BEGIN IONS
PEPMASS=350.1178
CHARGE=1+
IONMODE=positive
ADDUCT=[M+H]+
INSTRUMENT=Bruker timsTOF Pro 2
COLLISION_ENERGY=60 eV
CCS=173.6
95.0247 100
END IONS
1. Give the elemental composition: C16H19N3O4S
2. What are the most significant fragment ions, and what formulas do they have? 95.0247 C4H3N2O+
3. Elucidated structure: CC(C)n1nccc1C(=O)N1CCOc2ccc(S(C)(=O)=O)cc21
